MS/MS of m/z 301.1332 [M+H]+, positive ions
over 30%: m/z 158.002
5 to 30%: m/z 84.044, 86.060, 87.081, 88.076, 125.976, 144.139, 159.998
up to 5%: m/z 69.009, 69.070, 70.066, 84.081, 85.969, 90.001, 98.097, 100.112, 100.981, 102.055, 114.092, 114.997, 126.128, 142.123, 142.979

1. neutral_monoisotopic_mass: 300.1256
2. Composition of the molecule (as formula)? C12H20N4O3S
3. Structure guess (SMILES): COc1nnc(NC(=O)N2CCCOC(C(C)C)C2)s1
4. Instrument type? Bruker timsTOF Pro 2
5. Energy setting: 40 eV
6. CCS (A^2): 169.9
